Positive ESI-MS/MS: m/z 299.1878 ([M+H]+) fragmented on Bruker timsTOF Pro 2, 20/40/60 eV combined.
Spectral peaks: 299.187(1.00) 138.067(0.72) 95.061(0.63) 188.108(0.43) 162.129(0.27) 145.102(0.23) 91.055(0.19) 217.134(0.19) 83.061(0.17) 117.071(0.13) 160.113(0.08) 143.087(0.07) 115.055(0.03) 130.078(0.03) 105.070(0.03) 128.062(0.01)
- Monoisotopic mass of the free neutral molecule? 298.1794
- m/z 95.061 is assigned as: C5H7N2+
- Anything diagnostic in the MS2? 91.055 = benzyl/tropylium
- What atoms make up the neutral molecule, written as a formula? C17H22N4O
- What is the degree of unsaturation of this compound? 9
- Structural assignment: Cn1nccc1CNC(=O)N1CCC(Cc2ccccc2)C1
